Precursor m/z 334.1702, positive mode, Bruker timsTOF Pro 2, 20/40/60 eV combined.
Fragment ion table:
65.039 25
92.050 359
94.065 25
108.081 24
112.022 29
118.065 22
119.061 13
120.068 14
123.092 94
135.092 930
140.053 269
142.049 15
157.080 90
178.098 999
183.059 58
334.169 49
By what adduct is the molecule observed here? [M+H]+
Based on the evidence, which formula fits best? C16H23N5OS
Write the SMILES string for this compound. CCC(NC(=O)NCc1cccnc1N(C)C)c1nc(C)cs1
